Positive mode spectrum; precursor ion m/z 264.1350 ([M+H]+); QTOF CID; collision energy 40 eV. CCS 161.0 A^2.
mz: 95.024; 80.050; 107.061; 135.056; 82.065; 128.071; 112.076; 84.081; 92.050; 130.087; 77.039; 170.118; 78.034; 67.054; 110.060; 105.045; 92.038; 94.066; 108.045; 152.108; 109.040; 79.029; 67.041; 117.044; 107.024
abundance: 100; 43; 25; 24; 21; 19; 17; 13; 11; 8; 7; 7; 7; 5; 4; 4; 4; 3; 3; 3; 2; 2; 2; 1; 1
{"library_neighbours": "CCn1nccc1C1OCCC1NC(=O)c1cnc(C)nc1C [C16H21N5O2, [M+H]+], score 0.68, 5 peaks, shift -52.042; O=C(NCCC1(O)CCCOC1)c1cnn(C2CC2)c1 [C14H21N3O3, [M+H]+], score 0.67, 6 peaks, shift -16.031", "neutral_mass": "263.1270", "formula": "C13H17N3O3", "rdbe": "7", "groups": "carboxylic acid, amide, piperidine, pyrazole", "smiles": "O=C(O)C1CCN(C(=O)c2ccnn2C2CC2)CC1"}
